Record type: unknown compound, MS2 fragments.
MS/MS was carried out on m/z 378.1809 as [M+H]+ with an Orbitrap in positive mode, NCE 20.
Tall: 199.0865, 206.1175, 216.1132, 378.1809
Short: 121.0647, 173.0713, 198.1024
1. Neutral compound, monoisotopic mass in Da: 377.1739
2. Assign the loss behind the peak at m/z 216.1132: C10H10O2
3. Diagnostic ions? 121.0647 = methoxybenzyl
4. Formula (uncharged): C22H23N3O3
5. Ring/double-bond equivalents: 13
6. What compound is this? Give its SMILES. COc1ccc(CCC(=O)NCCn2nc(-c3ccccc3)ccc2=O)cc1
